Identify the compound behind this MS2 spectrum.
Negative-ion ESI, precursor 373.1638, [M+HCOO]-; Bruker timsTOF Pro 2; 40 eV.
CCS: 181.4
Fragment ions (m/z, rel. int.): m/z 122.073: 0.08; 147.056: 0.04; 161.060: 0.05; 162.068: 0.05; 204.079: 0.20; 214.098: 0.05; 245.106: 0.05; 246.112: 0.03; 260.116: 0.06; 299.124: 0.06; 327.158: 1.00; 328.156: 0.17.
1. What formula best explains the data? C16H20N6O2
2. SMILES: CN1C(=O)CC(C(=O)N2CCCc3n[nH]cc32)C1c1nccn1C
